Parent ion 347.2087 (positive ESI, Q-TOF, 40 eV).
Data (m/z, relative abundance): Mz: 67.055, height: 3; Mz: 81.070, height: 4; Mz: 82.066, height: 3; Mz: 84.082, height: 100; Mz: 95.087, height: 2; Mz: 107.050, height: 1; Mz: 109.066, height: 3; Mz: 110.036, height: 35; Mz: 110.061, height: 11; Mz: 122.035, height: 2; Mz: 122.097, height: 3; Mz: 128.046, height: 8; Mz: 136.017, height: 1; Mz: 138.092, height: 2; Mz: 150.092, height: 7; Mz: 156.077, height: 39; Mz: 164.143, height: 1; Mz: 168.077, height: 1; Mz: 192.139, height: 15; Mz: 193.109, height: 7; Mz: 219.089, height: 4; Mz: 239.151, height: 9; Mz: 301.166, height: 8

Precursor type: [M+H]+. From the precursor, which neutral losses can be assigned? C2H6O (ethanol) to 301.166. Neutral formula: C18H26N4O3. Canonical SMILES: CCOC(=O)c1c[nH]n(C2CCN(C(=O)CC3C=CCC3)CC2)c1=N.
